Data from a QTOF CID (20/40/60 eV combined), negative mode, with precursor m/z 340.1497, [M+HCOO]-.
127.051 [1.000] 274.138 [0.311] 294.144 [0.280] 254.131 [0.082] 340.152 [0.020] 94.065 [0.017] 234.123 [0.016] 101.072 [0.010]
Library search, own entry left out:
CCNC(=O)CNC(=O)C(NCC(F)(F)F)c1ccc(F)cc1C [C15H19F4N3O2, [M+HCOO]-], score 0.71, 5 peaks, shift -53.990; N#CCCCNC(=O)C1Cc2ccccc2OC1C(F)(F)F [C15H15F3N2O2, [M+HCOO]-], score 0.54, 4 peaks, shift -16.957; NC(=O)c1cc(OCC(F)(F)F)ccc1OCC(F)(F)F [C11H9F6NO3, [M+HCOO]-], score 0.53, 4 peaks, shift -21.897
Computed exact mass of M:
295.1508
Candidate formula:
C12H20F3N3O2
PRECURSOR_FORMULA:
C13H21F3N3O4-
Detected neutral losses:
CH2O2 (formic acid from the adduct) to 294.144
Identify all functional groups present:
amide, urea, trifluoromethyl
Structure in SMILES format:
CC(=O)NCCNC(=O)NC(C1CCCC1)C(F)(F)F
